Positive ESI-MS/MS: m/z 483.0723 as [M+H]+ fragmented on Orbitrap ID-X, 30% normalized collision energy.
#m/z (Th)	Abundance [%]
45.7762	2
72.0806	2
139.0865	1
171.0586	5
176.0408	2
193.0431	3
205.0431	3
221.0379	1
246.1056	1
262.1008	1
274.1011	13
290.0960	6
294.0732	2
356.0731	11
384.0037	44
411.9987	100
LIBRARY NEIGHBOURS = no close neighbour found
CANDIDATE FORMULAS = C26H18ClF2O3P (0.0 ppm), C20H20ClFN4O3S2 (+0.2 ppm), C17H15FN6O8S (-1.2 ppm); 258 CHNOPSFCl formulas within 5 ppm
FORMULA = C20H20ClFN4O3S2
FRAGMENTS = 411.9987 C16H12ClFN3O3S2+, 384.0037 C15H12ClFN3O2S2+, 274.1011 C14H16N3OS+, 205.0431 C10H9N2OS+, 193.0431 C9H9N2OS+
SMILES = Cc1csc(-c2cc(S(=O)(=O)Nc3cc(F)ccc3Cl)cn2CC(=O)N2CCCC2)n1
